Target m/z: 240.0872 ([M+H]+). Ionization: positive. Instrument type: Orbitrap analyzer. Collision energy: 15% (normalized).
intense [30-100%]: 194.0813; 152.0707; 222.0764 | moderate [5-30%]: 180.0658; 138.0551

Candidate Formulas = C12H17NS2 (-1.3 ppm), C7H9F4N5 (+2.2 ppm), C11H13NO5 (+2.3 ppm), C9H15F2NO2S (+3.2 ppm), C12H9N5O (-3.3 ppm); 6 CHNOPSFCl formulas within 5 ppm
Formula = C11H13NO5
Fragments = 222.0764 C11H12NO4+; 194.0813 C10H12NO3+; 180.0658 C9H10NO3+; 152.0707 C8H10NO2+; 138.0551 C7H8NO2+
Neutral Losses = H2O (water) to 222.0764; CH2O2 (formic acid (or H2O + CO)) to 194.0813; C2H4O2 (acetic acid) to 180.0658
Class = Organic oxygen compounds > Organooxygen compounds > Carbonyl compounds
Groups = carboxylic acid; ketone
Smiles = CC(=O)c1[nH]cc(CCC(=O)O)c1CC(=O)O
